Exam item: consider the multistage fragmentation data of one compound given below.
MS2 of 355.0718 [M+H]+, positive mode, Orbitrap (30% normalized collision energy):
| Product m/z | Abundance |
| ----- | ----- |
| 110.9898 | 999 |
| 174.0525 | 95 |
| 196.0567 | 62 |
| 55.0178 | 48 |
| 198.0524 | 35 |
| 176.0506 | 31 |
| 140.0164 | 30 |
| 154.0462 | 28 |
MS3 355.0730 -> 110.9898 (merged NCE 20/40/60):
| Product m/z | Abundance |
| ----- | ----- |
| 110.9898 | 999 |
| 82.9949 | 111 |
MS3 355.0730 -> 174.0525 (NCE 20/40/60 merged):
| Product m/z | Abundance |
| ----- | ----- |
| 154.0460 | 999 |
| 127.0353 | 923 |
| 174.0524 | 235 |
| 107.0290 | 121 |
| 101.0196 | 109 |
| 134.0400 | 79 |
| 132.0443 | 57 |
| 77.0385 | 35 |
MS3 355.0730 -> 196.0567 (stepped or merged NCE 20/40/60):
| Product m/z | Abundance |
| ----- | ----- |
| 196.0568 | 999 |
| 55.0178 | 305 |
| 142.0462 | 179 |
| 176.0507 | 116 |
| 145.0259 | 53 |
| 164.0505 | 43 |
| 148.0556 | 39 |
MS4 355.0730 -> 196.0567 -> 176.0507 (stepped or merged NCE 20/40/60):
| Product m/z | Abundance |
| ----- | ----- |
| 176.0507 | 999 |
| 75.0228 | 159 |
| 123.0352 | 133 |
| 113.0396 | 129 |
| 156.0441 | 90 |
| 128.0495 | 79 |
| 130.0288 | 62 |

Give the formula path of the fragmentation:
C16H14F3N2O2S+ -(C11H11F3N2O)-> C5H3OS+
C16H14F3N2O2S+ -(C8H7NO2S)-> C8H7F3N+
C16H14F3N2O2S+ -(C6H6FNOS)-> C10H8F2NO+ -(FH)-> C10H7FNO+
Give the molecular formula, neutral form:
C16H13F3N2O2S
Enter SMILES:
O=C(Nc1ccccc1C(F)(F)F)C1CN(C(=O)c2cccs2)C1
